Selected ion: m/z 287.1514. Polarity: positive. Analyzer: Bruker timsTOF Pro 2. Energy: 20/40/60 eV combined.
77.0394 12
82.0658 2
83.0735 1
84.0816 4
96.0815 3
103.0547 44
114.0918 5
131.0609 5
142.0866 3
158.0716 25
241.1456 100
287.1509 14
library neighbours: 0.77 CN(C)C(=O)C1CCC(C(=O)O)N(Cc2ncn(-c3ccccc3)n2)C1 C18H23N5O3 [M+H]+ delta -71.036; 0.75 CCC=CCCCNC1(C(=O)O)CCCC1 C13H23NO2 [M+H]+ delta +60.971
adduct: [M+H]+
candidate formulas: C15H18N4O2 (+4.0 ppm), C10H16F2N8 (-8.7 ppm), C8H15FN10O (+9.4 ppm); 23 CHNOPSFCl formulas within 10 ppm
formula: C15H18N4O2
fragments: 241.1456 C14H17N4+, 158.0716 C9H8N3+, 114.0918 C6H12NO+, 96.0815 C6H10N+, 84.0816 C5H10N+, 77.0394 C6H5+
neutral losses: CH2O2 (formic acid (or H2O + CO)) to 241.1456
diagnostic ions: 77.0394 = phenyl
smiles: CC1(C(=O)O)CCCN1Cc1ncn(-c2ccccc2)n1
